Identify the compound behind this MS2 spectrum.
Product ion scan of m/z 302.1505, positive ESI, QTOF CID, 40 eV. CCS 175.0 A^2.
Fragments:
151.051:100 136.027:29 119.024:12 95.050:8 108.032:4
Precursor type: [M+H]+
What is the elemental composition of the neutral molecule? C16H19N3O3
What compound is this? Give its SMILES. c1(NC(=O)N(Cc2ccc(C)o2)C2CC2)ccc(OC)nc1
